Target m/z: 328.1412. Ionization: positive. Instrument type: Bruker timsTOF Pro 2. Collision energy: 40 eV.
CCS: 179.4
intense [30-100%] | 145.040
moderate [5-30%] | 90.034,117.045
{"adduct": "[M+H]+", "candidate_formulas": "C16H17N5O3 (+2.4 ppm), C14H22N3O4P (-2.7 ppm), C14H14FN9 (-5.2 ppm), C11H17F4N5O2 (+6.4 ppm), C15H21NO7 (+6.5 ppm); 42 CHNOPSFCl formulas within 10 ppm", "formula": "C16H17N5O3", "fragments": "145.040 C8H5N2O+; 117.045 C7H5N2+", "smiles": "Cn1cc(OC2CN(C(=O)c3cccc4cn[nH]c34)CC2O)cn1"}
